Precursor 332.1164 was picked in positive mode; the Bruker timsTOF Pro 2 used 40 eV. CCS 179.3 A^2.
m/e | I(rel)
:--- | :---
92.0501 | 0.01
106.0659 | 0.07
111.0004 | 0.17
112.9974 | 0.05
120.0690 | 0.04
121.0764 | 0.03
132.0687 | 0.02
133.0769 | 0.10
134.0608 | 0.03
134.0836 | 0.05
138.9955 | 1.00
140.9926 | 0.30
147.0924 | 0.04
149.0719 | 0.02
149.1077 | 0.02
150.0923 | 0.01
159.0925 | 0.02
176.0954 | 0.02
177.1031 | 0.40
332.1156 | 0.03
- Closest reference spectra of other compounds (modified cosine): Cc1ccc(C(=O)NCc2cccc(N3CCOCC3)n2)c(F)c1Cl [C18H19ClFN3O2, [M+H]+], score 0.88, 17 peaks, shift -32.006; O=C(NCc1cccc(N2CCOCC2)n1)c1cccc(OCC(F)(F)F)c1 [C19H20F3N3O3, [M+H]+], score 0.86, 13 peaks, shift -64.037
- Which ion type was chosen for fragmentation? [M+H]+
- Formulas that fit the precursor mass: C17H18ClN3O2 (+1.1 ppm), C12H21ClF3N3S (-1.7 ppm), C11H20ClF2N3O4 (-5.8 ppm), C13H14ClN9 (+9.2 ppm); 59 CHNOPSFCl formulas within 10 ppm
- what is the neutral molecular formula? C17H18ClN3O2
- Any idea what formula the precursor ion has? C17H19ClN3O2+
- Molecular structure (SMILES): O=C(NCc1cccc(N2CCOCC2)n1)c1ccc(Cl)cc1
- Chemical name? 4-chloro-N-{[6-(morpholin-4-yl)pyridin-2-yl]methyl}benzamide
